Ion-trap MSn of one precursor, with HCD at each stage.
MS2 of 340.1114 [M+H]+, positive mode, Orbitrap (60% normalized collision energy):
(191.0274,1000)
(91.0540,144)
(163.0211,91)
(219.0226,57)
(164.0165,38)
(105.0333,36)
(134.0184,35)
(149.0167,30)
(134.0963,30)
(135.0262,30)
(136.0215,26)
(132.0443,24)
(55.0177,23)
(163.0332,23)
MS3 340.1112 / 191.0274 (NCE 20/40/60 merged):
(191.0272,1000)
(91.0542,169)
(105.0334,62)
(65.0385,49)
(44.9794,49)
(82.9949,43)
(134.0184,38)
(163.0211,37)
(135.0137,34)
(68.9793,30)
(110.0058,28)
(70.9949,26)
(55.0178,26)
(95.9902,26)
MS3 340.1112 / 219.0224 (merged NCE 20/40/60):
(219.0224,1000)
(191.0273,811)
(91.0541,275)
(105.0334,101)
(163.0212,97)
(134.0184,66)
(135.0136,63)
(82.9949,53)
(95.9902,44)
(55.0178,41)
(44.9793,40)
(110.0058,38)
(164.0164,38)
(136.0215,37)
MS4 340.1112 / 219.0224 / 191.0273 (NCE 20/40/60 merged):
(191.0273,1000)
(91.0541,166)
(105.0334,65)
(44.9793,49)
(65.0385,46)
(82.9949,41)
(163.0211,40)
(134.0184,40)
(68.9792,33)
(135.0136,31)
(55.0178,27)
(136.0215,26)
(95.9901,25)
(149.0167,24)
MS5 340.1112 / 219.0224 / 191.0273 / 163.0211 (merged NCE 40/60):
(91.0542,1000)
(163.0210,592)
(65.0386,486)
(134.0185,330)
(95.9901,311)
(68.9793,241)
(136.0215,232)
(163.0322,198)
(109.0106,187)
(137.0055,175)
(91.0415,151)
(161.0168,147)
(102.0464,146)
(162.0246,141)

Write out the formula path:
C18H18N3O2S+, minus C9H11NO gives C9H7N2OS+
C18H18N3O2S+, minus C8H11N gives C10H7N2O2S+, minus CO gives C9H7N2OS+, minus N2 gives C9H7OS+
FORMULA: C18H17N3O2S
SMILES: Cc1cc(C)cc(NC(=O)CSc2ccc(-c3ccco3)nn2)c1
